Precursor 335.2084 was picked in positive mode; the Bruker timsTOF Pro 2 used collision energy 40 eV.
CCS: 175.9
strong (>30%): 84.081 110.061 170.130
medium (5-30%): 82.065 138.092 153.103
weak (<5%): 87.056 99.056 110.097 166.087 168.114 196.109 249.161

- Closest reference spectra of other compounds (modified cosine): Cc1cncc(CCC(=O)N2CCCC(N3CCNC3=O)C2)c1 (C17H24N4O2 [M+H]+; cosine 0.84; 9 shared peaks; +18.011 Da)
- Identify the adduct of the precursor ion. [M+H]+
- Mass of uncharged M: 334.2005
- Proposed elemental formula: C17H26N4O3
- Any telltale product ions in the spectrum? 84.081 = tetrahydropyridinium (piperidine type)
- Structure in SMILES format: CCc1noc(CC)c1CC(=O)N1CCCC(N2CCNC2=O)C1
- Any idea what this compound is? 1-{1-[2-(3,5-diethyl-1,2-oxazol-4-yl)acetyl]piperidin-3-yl}imidazolidin-2-one
